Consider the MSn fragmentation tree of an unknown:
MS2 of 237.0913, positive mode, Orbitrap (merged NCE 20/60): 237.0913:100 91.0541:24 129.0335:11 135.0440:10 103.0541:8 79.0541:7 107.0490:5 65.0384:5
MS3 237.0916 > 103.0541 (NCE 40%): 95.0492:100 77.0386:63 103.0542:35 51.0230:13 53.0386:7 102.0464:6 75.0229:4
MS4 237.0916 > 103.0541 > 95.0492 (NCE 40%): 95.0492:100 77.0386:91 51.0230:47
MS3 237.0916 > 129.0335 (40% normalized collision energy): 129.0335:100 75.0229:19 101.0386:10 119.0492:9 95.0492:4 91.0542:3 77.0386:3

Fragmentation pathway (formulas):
C16H13O2+ -(C8H6O2)-> C8H7+
C16H13O2+ -(C7H8O)-> C9H5O+
{"adduct": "[M+H]+", "formula": "C16H12O2", "class": "Flavonoids / Flavones", "smiles": "Cc1ccc2oc(-c3ccccc3)cc(=O)c2c1", "name": "6-Methylflavone"}
